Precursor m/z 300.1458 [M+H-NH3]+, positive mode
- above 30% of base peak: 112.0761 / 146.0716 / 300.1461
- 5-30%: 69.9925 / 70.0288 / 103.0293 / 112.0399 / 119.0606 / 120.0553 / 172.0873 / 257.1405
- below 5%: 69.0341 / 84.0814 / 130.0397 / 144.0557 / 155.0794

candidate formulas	C15H20N6O2 (+0.9 ppm), C10H23F3N6S (-2.0 ppm), C20H22F2O (+3.8 ppm), C17H26F2OS (-6.9 ppm), C10H26FN4O4P (-7.9 ppm); 31 CHNOPSFCl formulas within 10 ppm
formula	C15H20N6O2
fragments	257.1405 C14H17N4O+, 172.0873 C10H10N3+, 146.0716 C8H8N3+, 112.0761 C6H10NO+, 103.0293 C6H3N2+
name	{4-[4-(4-cyanopyridin-2-yl)piperazin-1-yl]butanoyl}urea
smiles	N#Cc1ccnc(N2CCN(CCCC(=O)NC(N)=O)CC2)c1
instrument	Bruker timsTOF Pro 2
collision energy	stepped 20/40/60 eV
ccs	175.9
